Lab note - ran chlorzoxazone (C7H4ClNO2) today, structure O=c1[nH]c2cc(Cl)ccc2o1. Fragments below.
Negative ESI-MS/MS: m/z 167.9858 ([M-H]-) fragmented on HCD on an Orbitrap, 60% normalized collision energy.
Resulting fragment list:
LOW [0-5%]: 89.0027 104.0135
MID [5-30%]: 50.0031 167.9848 41.9981
HIGH [30-100%]: 132.0083 76.0187
